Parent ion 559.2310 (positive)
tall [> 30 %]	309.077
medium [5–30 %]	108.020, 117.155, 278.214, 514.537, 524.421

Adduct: [2M+H]+
Formula: C14H17NO5
Smiles: Cc1cc(C)c(C(=O)O)cc1NC(=O)C1COCCO1
Instrument: Bruker timsTOF Pro 2
Collision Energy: 20 eV
